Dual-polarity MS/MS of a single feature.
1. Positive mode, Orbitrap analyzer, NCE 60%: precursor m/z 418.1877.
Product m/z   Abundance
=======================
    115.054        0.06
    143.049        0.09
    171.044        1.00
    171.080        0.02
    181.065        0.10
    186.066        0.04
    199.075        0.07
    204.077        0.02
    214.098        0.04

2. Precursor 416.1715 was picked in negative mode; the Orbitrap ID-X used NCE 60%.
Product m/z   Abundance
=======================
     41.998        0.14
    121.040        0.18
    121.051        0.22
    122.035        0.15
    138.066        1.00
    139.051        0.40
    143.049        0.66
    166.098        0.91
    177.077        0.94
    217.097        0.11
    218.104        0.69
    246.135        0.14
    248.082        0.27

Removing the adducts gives 417.1804 from 418.1877 as [M+H]+, 417.1788 from 416.1715 as [M-H]-.
1. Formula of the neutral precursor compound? C23H23N5O3
2. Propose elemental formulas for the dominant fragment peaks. from the [M+H]+ precursor, 199.075 C13H11O2+; 181.065 C13H9O+; 171.044 C11H7O2+; 143.049 C10H7O+; 115.054 C9H7+
3. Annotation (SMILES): CCOc1ccc2ccccc2c1C(=O)Nc1cc(C)nn1-c1nc(=O)cc(CC)[nH]1
